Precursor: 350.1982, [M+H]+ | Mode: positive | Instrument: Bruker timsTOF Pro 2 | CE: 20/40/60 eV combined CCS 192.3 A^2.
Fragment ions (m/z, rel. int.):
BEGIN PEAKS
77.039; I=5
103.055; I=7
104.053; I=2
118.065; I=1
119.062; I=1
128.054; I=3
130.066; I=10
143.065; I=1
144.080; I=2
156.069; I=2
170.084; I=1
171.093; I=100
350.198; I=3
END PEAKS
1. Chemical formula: C20H23N5O
2. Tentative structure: Cc1nn(-c2ccccc2)cc1CNc1cccnc1N1CCOCC1
